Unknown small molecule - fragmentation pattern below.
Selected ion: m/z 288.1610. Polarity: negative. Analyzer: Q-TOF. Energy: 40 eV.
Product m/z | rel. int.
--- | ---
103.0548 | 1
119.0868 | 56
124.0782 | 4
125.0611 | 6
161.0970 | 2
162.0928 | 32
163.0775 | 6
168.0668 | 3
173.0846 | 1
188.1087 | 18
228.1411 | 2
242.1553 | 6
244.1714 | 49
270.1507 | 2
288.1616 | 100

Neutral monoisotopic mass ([M-H]-): 288.1610 + 1.0073 = 289.1683 Da
10 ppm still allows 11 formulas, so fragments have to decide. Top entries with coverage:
C17H23NO3 +1.7 ppm, 96%
C14H24FNO4 -2.3 ppm, 68%
C7H21F2N7O3 +3.1 ppm, 95%
C11H24N5O2P +5.2 ppm, 69%
Result: C17H23NO3 (+1.7 ppm, RDBE 7). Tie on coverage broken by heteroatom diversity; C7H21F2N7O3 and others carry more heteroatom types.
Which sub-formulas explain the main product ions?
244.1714 C16H22NO-, loss of carbon dioxide (CO2)
242.1553 C16H20NO-, loss of formic acid (or H2O + CO) (CH2O2)
188.1087 C12H14NO-, loss of C5H8O2
162.0928 C10H12NO-, loss of C7H10O2
125.0611 C7H9O2-, loss of C10H13NO
124.0782 C7H10NO-, loss of C10H12O2
119.0868 C9H11-, loss of C8H11NO3
Fragment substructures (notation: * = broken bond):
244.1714 *C1CCC(NC(=O)c2cccc(C(C)C)c2)CC1
242.1553 *C1CCC(NC(=O)c2cccc(C(C)C)c2)CC1
162.0928 *NC(=O)c1cccc(C(C)C)c1
125.0611 *C1CCC(C(=O)O)CC1
Assigned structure CC(C)c1cccc(C(=O)NC2CCC(C(=O)O)CC2)c1; molecular formula C17H23NO3.
